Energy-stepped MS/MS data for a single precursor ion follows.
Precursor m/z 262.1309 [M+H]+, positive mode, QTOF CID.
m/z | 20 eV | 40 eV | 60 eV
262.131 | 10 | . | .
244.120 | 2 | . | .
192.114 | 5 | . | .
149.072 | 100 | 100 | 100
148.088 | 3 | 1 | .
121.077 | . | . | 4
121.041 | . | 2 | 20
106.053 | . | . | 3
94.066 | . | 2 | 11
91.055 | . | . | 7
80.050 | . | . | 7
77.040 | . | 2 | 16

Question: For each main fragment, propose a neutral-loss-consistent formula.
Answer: 149.072 C8H9N2O+, 121.041 C6H5N2O+
Question: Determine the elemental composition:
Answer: C12H15N5O2
Question: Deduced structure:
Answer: C1CCCc2c1n[nH]c2C(=O)NC(C)c1ncon1
